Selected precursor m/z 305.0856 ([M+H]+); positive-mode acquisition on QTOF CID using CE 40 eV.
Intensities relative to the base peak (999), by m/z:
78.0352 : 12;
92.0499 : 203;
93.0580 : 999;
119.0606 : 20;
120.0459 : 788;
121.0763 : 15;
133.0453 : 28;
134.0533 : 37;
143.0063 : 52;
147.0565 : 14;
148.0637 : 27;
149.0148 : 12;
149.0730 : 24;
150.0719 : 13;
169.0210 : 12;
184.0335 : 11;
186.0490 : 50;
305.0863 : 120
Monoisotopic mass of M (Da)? 304.0779
Top-ranked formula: C16H14ClFN2O
Propose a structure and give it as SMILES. O=C(Cc1cccnc1)NC1CC1c1c(F)cccc1Cl
